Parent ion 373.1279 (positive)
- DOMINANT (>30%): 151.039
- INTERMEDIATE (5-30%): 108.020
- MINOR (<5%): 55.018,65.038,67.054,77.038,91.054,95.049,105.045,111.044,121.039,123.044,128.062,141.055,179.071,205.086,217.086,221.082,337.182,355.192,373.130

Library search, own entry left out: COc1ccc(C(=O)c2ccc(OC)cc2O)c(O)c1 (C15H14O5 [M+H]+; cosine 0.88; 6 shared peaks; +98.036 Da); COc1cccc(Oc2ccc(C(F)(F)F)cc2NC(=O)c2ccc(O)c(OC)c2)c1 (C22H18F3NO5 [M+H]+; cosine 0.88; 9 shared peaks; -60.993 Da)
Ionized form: [M+H]+
Provide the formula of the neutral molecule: C20H20O7
Annotate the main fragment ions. 179.071 C10H11O3+, 151.039 C8H7O3+, 108.020 C6H4O2+, 95.049 C6H7O+, 67.054 C5H7+, 65.038 C5H5+
What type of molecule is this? Lignans, neolignans and related compounds / Dibenzylbutane lignans
Enter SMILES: c1c(C(=O)C2(C)OC2(C)C(=O)c2ccc(O)c(OC)c2)ccc(O)c1OC
Which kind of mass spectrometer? Orbitrap ID-X
Energy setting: stepped or merged NCE 20/30/60
